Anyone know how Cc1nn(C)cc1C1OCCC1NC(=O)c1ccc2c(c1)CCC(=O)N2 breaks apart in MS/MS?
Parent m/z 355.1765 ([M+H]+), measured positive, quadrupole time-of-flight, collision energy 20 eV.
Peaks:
164.1192 40
174.0560 100
259.1090 23
355.1783 25
